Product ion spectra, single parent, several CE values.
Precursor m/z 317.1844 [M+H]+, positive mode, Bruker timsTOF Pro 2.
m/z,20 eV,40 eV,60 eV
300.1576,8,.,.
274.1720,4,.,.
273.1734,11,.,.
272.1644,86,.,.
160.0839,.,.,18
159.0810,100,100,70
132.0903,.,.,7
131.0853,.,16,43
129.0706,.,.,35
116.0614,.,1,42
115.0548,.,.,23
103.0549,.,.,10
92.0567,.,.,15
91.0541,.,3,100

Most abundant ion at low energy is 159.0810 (C11H11O+); at high energy it is 91.0541 (C7H7+).
Q: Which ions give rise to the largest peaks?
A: 273.1734 C17H23NO2+, 272.1644 C17H22NO2+, 159.0810 C11H11O+, 131.0853 C10H11+, 129.0706 C10H9+, 116.0614 C9H8+, 115.0548 C9H7+, 103.0549 C8H7+
Q: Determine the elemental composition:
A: C18H24N2O3
Q: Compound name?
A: 2-(methoxymethyl)-1-(5,6,7,8-tetrahydronaphthalene-2-carbonyl)pyrrolidine-2-carboxamide
Q: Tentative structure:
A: COCC1(C(N)=O)CCCN1C(=O)c1ccc2c(c1)CCCC2
